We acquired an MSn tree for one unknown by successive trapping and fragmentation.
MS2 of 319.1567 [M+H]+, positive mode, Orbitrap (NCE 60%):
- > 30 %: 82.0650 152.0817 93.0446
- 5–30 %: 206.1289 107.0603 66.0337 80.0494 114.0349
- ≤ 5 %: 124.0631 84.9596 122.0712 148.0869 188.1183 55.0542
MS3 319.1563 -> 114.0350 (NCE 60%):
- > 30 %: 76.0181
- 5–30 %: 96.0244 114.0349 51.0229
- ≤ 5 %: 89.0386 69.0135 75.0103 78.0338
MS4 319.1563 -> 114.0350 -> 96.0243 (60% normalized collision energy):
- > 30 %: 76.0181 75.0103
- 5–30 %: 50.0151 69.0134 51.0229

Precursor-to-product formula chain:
C16H20FN4O2+ -(C11H15N3O)-> C5H5FNO+ -(H2O)-> C5H3FN+
- Suggest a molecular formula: C16H19FN4O2
- Any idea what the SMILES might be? Cc1cc(N2CCC(Oc3ncccc3F)CC2)nc(CO)n1
